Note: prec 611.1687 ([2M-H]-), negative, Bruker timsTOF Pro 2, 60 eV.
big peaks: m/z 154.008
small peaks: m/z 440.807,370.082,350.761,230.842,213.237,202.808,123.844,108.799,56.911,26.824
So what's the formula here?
C14H15ClN4O2
Fragment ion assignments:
154.008 C7H5ClNO-
What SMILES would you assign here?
c1(C(=O)NCc2nnc(C3CCOC3)[nH]2)cccc(Cl)c1
